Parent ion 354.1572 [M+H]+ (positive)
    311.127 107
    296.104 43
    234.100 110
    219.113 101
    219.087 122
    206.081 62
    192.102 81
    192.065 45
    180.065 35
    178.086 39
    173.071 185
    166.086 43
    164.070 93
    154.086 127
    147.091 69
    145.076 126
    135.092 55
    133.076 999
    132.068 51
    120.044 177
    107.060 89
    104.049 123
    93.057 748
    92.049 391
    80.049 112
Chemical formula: C18H19N5O3. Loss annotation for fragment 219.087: C8H9NO. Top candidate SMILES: COc1cc(NC(=O)c2nnn(Cc3ccncc3)c2C)cc(OC)c1. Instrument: Orbitrap ID-X. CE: NCE 30.
